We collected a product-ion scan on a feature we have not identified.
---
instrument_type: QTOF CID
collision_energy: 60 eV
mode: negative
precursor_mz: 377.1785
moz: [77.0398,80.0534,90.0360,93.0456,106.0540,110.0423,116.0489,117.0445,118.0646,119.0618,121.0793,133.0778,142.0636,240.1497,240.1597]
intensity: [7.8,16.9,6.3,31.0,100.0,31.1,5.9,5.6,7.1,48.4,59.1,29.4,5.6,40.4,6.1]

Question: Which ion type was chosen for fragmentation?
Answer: [M-H]-
Question: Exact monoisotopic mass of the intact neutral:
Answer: 378.1856
Question: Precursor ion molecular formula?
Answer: C22H22FN4O-
Question: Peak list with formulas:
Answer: 240.1497 C15H18N3-, 119.0618 C7H7N2-, 118.0646 C8H8N-, 116.0489 C8H6N-, 110.0423 C6H5FN-, 106.0540 C6H6N2-, 93.0456 C5H5N2-, 77.0398 C6H5-
Question: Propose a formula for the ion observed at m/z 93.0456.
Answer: C5H5N2-
Question: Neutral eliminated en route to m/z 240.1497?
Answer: C7H4FNO
Question: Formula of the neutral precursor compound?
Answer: C22H23FN4O
Question: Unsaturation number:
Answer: 13
Question: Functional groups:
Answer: amide; tertiary amine; benzene ring; piperidine; pyrazole; aryl fluoride
Question: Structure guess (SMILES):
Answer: O=C(Nc1ccc(F)cc1)C(c1ccccc1)N1CCC(c2ccn[nH]2)CC1
